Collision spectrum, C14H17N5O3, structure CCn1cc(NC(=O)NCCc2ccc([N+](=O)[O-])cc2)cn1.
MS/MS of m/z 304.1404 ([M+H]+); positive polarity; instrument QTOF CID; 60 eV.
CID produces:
77.039	42
78.047	26
82.041	132
91.055	118
95.061	50
103.055	65
104.061	56
110.035	1000
138.067	220
